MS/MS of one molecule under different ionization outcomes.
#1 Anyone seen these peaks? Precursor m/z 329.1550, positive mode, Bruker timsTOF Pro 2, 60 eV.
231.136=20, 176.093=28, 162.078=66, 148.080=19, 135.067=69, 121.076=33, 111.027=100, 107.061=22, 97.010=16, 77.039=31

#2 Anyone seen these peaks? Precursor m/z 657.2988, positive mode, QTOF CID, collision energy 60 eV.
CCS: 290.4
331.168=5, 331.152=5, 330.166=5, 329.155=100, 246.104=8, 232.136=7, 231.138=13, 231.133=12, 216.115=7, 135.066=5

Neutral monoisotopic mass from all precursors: 328.1477 from 329.1550 as [M+H]+, 328.1458 from 657.2988 as [2M+H]+.
{"formula": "C16H20N6S", "fragments": "from the [M+H]+ precursor, 231.136 C11H15N6+; 176.093 C8H10N5+; 162.078 C7H8N5+; 135.067 C6H7N4+; 111.027 C6H7S+", "smiles": "Cc1nnc2ccc(N3CCN(CCc4cccs4)CC3)nn12"}
